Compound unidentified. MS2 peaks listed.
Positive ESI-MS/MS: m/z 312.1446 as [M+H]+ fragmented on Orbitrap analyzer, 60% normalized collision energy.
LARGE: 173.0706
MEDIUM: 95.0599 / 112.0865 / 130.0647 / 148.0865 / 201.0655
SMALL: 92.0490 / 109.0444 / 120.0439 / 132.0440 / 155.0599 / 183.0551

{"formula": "C16H17N5O2", "smiles": "Cc1n[nH]c(C)c1NC(=O)CCc1nc(=O)c2ccccc2[nH]1"}
